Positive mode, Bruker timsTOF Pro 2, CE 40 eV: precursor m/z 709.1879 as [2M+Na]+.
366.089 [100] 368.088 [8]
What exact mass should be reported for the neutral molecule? 343.0991
Deduce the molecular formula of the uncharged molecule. C17H17N3O3S
Precursor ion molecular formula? C34H34N6NaO6S2+
